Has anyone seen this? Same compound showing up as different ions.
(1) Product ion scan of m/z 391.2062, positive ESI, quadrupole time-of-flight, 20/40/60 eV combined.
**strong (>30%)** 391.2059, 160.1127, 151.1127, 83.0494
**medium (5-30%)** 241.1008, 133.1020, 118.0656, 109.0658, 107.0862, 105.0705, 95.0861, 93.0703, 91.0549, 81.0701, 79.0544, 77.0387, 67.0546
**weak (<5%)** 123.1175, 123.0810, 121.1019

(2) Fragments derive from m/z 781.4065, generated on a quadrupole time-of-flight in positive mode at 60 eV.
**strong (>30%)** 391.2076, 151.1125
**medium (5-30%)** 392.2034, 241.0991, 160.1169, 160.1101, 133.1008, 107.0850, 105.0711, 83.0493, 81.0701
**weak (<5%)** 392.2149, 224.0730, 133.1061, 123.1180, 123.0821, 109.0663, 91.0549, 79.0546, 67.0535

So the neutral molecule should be 390.1989 from 391.2062 as [M+H]+; 390.1996 from 781.4065 as [2M+H]+.
Question: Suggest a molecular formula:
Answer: C21H30N2O3S
Question: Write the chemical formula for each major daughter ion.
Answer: from the [M+H]+ precursor, 160.1127 C11H14N+, 151.1127 C10H15O+, 91.0549 C7H7+, 83.0494 C5H7O+, 79.0544 C6H7+
Question: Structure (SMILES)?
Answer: O=S(=O)(c1ccc(CNC2C3CCOC3C23CCCC3)cc1)N1CCCC1
